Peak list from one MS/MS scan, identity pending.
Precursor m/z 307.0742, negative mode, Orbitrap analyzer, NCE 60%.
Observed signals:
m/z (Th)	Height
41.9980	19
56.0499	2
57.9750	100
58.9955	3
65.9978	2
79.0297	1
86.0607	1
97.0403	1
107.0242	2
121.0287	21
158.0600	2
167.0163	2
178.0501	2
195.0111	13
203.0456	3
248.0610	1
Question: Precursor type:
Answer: [M-H]-
Question: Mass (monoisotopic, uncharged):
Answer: 308.0831
Question: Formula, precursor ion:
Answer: C14H15N2O4S-
Question: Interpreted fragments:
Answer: 121.0287 C7H5O2-, 57.9750 CNS-, 41.9980 CNO-
Question: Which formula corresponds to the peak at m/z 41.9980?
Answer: CNO-
Question: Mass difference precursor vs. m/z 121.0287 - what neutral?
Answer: C7H10N2O2S
Question: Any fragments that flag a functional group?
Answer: 41.9980 = cyanate
Question: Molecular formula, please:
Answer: C14H16N2O4S
Question: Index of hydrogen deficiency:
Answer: 8
Question: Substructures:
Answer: ester, amide, methoxy, benzene ring, morpholine
Question: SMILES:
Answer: COC(=O)c1cccc(C(=O)NC(=S)N2CCOCC2)c1
